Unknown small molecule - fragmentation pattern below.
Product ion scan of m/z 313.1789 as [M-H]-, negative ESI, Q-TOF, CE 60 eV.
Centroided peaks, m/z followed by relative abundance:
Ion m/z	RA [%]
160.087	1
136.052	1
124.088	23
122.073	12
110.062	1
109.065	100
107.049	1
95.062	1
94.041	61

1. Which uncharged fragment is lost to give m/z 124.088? C10H11N3O
2. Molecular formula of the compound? C16H22N6O
3. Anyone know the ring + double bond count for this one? 9
4. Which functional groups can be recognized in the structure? amide; aniline nitrogen; piperidine; pyrazole
5. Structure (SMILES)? CCc1cc(NC(=O)C2CCN(c3cnccn3)CC2)n(C)n1
6. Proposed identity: N-(3-ethyl-1-methyl-1H-pyrazol-5-yl)-1-(pyrazin-2-yl)piperidine-4-carboxamide
